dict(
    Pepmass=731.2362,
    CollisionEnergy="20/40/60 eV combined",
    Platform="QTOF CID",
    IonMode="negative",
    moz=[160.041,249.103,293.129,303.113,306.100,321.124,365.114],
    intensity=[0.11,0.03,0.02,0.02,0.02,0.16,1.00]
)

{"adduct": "[2M-H]-", "neutral_mass": "366.1216", "formula": "C20H18N2O5", "fragments": "365.114 C20H17N2O5-; 321.124 C19H17N2O3-; 160.041 C9H6NO2-", "rdbe": "13", "smiles": "CC1Oc2c(cccc2C(=O)N2CCc3cccc(C(=O)O)c3C2)NC1=O"}
